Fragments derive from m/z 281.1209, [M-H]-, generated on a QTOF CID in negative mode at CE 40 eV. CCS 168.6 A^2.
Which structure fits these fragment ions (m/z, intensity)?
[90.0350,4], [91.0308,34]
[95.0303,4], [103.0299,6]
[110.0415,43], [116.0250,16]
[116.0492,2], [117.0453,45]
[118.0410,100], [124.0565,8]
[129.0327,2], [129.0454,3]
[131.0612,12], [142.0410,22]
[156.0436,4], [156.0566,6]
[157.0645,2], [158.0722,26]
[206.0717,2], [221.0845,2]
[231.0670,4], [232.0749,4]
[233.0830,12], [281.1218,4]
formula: C16H15FN4
smiles: N1(c2ccccc2F)CCC(Nc2ccc(C#N)cn2)C1
